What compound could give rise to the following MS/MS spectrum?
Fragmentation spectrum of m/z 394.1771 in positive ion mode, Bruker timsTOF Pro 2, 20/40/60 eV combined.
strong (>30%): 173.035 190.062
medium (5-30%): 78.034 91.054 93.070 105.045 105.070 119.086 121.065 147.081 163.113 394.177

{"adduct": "[M+H]+", "formula": "C22H23N3O4", "smiles": "Cc1ccc(C(CC(=O)OC(C)C)NC(=O)c2cnc3ccccn3c2=O)cc1"}
